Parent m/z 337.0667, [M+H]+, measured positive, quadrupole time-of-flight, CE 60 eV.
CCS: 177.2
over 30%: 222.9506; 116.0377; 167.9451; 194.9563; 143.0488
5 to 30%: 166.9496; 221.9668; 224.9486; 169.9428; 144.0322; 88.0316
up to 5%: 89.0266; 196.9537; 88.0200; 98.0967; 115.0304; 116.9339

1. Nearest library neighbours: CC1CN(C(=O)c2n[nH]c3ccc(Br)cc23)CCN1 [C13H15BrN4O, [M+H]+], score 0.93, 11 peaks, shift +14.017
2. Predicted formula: C14H17BrN4O
3. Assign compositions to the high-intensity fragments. 222.9506 C8H4BrN2O+; 221.9668 C8H5BrN3+; 194.9563 C7H4BrN2+; 144.0322 C8H4N2O+; 116.0377 C7H4N2+
4. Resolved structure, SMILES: C1(C)CN(C(=O)c2n[nH]c3ccc(Br)cc23)CC(C)N1
